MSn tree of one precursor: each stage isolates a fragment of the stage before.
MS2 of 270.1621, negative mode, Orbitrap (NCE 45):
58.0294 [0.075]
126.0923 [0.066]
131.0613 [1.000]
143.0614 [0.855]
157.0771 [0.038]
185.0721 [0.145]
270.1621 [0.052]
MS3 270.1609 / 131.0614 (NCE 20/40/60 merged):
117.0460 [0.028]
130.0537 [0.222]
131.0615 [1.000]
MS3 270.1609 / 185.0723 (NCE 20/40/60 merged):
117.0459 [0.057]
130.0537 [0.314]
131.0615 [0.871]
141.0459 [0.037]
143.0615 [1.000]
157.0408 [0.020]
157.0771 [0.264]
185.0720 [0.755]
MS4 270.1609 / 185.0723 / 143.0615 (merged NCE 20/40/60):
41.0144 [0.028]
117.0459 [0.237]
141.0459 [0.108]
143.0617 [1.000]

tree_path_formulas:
C16H20N3O-, minus C8H13NO gives C8H7N2-
C16H20N3O-, minus C5H11N gives C11H9N2O-, minus C2H2O gives C9H7N2-
1. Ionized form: [M-H]-
2. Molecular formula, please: C16H21N3O
3. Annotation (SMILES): O=C(CCCc1nc2ccccc2[nH]1)NC1CCCC1
